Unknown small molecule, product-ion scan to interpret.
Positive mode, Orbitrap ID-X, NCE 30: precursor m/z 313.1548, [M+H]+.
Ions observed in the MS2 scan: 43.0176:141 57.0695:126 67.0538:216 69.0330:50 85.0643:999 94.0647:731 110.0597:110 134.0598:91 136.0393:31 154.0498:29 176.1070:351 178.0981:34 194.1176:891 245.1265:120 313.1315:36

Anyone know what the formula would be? C18H20N2O3. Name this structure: N-phenyl-N'-[2-(tetrahydro-2-furanylmethoxy)phenyl]urea. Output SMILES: O=C(Nc1ccccc1)Nc1ccccc1OCC1CCCO1.
